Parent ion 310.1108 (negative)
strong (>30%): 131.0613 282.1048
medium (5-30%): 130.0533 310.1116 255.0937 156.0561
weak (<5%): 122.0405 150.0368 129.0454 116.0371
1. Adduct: [M-H]-
2. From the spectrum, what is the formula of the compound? C16H14FN5O
3. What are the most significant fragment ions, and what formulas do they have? 150.0368 C8H5FNO-; 122.0405 C7H5FN-
4. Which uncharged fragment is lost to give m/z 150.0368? C8H8N4
5. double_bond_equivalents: 12
6. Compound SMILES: Cc1cc(C(=O)NCc2cccc(F)c2)ccc1-n1cnnn1
7. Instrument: Bruker timsTOF Pro 2
8. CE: 20/40/60 eV combined
9. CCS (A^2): 177.7
